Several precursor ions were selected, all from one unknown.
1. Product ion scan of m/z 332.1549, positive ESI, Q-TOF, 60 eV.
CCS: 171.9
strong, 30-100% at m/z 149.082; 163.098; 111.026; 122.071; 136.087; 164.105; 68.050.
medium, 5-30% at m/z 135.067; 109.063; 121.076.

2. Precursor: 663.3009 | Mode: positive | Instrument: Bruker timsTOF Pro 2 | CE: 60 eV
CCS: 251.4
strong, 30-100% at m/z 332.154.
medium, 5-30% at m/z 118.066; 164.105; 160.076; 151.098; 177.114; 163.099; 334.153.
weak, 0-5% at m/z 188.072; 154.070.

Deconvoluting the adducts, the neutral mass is 331.1476 from 332.1549 as [M+H]+; 331.1468 from 663.3009 as [2M+H]+.
Elemental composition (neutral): C16H21N5OS
Fragment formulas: from the [M+H]+ precursor, 163.098 C8H11N4+; 149.082 C7H9N4+; 136.087 C7H10N3+; 122.071 C6H8N3+; 111.026 C6H7S+
Any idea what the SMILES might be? O=C(CN1CCn2c(nnc2C2CC2)C1)NCCc1ccsc1
Name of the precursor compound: 2-{3-cyclopropyl-5H,6H,7H,8H-[1,2,4]triazolo[4,3-a]pyrazin-7-yl}-N-[2-(thiophen-3-yl)ethyl]acetamide
